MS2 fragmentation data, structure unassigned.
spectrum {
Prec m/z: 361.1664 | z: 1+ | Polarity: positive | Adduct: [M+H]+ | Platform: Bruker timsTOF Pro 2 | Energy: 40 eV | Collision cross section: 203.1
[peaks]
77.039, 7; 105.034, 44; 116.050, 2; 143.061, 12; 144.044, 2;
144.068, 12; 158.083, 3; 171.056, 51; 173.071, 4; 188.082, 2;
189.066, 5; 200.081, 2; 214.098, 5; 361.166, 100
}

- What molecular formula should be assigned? C21H20N4O2
- Deduced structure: O=C(c1ccccc1)N1CCN(C(=O)c2ccc(-n3ccnc3)cc2)CC1
